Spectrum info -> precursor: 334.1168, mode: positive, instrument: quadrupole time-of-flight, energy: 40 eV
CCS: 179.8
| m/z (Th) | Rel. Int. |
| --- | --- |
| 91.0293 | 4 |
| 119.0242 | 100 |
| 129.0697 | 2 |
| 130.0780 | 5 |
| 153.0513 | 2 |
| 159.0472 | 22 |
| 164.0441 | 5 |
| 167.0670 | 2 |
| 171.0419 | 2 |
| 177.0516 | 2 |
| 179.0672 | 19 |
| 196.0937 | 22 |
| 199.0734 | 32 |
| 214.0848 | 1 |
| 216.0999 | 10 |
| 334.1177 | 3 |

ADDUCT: [M+H]+
FORMULA: C17H14F3N3O
SMILES: N#Cc1cc(C(=O)N2CCC(c3cccc(C(F)(F)F)c3)C2)c[nH]1
